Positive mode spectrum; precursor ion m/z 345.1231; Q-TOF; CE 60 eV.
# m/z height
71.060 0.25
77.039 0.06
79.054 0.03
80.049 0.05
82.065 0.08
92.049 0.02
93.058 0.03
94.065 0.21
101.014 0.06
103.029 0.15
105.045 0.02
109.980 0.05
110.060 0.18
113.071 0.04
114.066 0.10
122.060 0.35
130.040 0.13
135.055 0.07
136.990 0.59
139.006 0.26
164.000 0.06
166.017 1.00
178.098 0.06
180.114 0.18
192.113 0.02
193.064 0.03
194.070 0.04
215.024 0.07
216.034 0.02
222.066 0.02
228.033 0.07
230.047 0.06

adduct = [M+H]+
formula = C16H17ClN6O
name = 3-chloro-2-{3-[2-(dimethylamino)-6-hydroxypyrimidin-4-yl]pyrrolidin-1-yl}pyridine-4-carbonitrile
smiles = CN(C)c1nc(O)cc(C2CCN(c3nccc(C#N)c3Cl)C2)n1
